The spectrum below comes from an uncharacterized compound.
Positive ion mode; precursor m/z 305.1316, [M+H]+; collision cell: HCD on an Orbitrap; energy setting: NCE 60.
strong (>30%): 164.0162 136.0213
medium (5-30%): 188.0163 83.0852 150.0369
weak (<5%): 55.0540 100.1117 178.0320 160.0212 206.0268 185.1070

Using [M+H]+, the arithmetic 305.1316 - 1.0073 gives 304.1243 Da for M.
23 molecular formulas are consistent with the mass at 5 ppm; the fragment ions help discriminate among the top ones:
C16H20N2O2S -0.7 ppm, 100%
C7H22FN6O2PS -1.1 ppm, 74%
C11H21ClN6S +2.1 ppm, 97%
C9H17FN8OS +4.3 ppm, 98%
Tied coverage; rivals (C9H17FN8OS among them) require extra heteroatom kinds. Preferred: C16H20N2O2S, -0.7 ppm, RDBE 8.
Assigned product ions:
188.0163 C10H6NOS+, loss of C6H15NO
178.0320 C9H8NOS+, loss of C7H13NO
164.0162 C8H6NOS+, loss of C8H15NO
150.0369 C8H8NS+, loss of C8H13NO2
136.0213 C7H6NS+, loss of C9H15NO2
100.1117 C6H14N+, loss of C10H7NO2S
83.0852 C6H11+, loss of C10H10N2O2S
55.0540 C4H7+, loss of C12H14N2O2S
Substructure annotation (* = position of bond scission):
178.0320 *CC1Sc2ccccc2NC1=O
164.0162 *C1Sc2ccccc2NC1=O
100.1117 *NC1CCCCC1
83.0852 *C1CCCCC1
The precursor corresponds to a C16H20N2O2S species with structure O=C(CC1Sc2ccccc2NC1=O)NC1CCCCC1.
